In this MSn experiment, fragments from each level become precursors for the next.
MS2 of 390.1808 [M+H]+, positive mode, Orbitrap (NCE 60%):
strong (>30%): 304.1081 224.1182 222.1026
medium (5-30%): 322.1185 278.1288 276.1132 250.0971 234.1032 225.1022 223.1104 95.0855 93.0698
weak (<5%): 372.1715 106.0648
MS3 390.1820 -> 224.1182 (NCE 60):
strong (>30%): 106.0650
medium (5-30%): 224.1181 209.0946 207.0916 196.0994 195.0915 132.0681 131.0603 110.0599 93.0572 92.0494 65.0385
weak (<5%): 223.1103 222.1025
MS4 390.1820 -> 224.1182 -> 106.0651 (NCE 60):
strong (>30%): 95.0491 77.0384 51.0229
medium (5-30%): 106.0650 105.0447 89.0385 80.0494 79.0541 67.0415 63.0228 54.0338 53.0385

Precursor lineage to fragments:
C23H24N3O3+ -(C9H10O3)-> C14H14N3+ -(C7H6N2)-> C7H8N+
Formula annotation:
C23H23N3O3
Best-matching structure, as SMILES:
CC1=CCC(C(=O)O)C(C(=O)Nc2ccc(-c3cn4cccc(C)c4n3)cc2)C1
